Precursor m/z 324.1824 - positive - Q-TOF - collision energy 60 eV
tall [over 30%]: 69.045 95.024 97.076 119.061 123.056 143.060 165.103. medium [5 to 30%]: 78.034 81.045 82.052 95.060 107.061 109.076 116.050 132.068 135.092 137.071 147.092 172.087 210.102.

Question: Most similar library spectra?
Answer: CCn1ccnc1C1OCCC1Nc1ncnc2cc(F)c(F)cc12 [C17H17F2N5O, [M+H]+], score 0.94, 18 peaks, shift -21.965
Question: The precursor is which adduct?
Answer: [M+H]+
Question: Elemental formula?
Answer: C18H21N5O
Question: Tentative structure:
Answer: CCn1ccnc1C1OCCC1Nc1ncnc2c(C)cccc12
Question: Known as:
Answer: N-[(2S,3S)-2-(1-ethyl-1H-imidazol-2-yl)oxolan-3-yl]-8-methylquinazolin-4-amine
